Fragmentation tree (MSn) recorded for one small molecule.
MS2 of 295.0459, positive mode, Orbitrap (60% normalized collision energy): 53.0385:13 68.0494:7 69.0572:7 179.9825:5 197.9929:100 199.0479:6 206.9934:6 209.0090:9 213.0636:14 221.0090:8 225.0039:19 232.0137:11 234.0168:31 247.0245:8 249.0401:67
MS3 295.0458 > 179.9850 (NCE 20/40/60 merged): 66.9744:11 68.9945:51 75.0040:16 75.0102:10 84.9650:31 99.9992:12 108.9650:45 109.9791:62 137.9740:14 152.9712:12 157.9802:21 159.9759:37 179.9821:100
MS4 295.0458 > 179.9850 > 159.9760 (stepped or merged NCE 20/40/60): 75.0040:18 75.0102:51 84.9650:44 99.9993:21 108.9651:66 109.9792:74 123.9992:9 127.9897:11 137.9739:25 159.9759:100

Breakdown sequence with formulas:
C11H11ClF3N2O2+ -(C3H8F3N)-> C8H3ClNO2+
Adduct	[M+H]+
Formula	C11H10ClF3N2O2
Name	1-[3-chloro-5-(trifluoromethyl)pyridin-2-yl]-pyrrolidine-2-carboxylic acid
Smiles	FC(F)(F)c1cnc(N2CCCC2C(=O)O)c(Cl)c1
